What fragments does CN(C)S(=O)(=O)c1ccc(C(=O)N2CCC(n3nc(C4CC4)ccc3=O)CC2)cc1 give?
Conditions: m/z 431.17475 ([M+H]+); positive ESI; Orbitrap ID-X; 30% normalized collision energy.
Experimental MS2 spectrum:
# LARGE [above 30% of base peak]
212.03771 [C9H10NO3S+]; 295.11152 [C14H19N2O3S+]; 137.07089 [C7H9N2O+]
# MEDIUM [5-30%]
431.17420 [C21H27N4O4S+]; 202.13396 [C12H16N3+]; 348.10138 [C16H18N3O4S+]; 148.07562 [C9H10NO+]
# SMALL [below 5%]
84.08067 [C5H10N+]; 82.06502 [C5H8N+]; 149.07101 [C8H9N2O+]
